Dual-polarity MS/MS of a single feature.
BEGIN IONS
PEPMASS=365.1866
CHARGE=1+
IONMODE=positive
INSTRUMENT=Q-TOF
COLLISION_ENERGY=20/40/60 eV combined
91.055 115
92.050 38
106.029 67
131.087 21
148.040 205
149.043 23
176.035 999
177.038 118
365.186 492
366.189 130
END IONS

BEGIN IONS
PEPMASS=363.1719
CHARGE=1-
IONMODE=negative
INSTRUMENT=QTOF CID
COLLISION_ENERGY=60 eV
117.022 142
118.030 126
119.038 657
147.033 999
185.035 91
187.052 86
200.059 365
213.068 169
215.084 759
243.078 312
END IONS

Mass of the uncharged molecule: 364.1793 from 365.1866 as [M+H]+; 364.1792 from 363.1719 as [M-H]-.
1. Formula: C22H24N2O3
2. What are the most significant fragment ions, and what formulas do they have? from the [M+H]+ precursor, 176.035 C9H6NO3+; 148.040 C8H6NO2+; 106.029 C6H4NO+; 92.050 C6H6N+; 91.055 C7H7+
3. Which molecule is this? 6-[2-(1-phenylpropyl)pyrrolidine-1-carbonyl]-3,4-dihydro-2H-1,4-benzoxazin-3-one
4. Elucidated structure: C1CC(C(CC)c2ccccc2)N(C(=O)c2ccc3c(c2)NC(=O)CO3)C1
